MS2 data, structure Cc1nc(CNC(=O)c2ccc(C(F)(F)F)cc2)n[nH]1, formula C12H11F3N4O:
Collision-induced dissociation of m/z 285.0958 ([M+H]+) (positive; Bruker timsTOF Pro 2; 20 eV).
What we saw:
BEGIN PEAKS
(96.056,686)
(145.027,21)
(173.022,854)
(190.048,30)
(267.086,192)
(285.096,1000)
END PEAKS
CCS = 166.6
